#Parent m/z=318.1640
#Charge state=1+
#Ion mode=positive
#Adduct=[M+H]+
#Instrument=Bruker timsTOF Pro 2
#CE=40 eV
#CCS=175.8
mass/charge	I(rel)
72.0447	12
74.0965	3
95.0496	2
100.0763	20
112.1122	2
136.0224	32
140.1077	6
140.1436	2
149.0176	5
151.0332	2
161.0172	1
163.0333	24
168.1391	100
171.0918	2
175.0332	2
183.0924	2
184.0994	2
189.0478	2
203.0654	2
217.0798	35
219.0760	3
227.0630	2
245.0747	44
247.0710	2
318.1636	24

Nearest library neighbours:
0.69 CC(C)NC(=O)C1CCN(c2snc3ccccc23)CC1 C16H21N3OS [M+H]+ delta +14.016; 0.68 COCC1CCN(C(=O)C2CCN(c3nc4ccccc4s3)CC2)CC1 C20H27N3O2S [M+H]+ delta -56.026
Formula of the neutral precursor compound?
C17H23N3OS
Main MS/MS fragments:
245.0747 C13H13N2OS+; 217.0798 C12H13N2S+; 168.1391 C10H18NO+; 163.0333 C8H7N2S+; 136.0224 C7H6NS+
Which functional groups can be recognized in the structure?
amide; benzene ring; piperidine
Structural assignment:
CCN(CC)C(=O)C1CCN(c2snc3ccccc23)CC1
